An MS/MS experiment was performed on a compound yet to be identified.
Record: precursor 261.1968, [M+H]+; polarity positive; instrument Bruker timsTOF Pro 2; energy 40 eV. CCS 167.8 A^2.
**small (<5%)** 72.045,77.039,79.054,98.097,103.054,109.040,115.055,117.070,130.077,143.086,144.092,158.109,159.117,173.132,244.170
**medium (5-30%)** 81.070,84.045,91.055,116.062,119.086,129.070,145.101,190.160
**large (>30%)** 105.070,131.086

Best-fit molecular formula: C16H24N2O
Which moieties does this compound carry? amide, primary amine, benzene ring, pyrrolidine
Best-matching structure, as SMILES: CCC1C(c2ccc(C)cc2)CCN1C(=O)CCN
